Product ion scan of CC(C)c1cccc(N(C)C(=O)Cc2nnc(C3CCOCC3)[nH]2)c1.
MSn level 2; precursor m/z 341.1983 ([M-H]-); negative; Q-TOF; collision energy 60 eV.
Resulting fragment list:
intense:
136.088 166.099 192.078
moderate:
121.064 148.087 148.113 162.067 165.090 238.135
faint:
106.066 134.071 147.044 164.082 174.067 268.145
Ion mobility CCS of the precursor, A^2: 188.0
